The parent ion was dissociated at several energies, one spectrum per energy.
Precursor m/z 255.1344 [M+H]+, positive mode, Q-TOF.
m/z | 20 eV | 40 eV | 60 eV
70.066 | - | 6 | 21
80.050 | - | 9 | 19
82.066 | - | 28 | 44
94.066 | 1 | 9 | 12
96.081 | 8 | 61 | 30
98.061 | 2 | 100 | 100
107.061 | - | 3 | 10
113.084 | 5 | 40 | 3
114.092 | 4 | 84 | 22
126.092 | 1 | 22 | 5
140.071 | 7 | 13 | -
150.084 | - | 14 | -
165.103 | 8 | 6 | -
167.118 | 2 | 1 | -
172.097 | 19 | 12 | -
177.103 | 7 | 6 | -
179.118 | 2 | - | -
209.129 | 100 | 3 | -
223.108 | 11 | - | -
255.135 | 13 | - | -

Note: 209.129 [C11H17N2O2+] is the top peak at low CE, replaced by 98.061 [C5H8NO+] once the energy is high.
formula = C12H18N2O4
smiles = COCC1(C(=O)O)CCCN1Cc1cc(C)on1
